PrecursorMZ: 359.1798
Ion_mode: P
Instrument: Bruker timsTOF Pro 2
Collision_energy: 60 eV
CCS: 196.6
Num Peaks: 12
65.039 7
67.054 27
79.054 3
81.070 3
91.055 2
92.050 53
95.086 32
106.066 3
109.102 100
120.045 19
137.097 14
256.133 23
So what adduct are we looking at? [M+H]+. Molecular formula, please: C20H26N2O2S. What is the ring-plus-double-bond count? 9. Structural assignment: O=C(CC1CC2CCC1C2)Nc1cccc(C(=O)N2CCSCC2)c1.
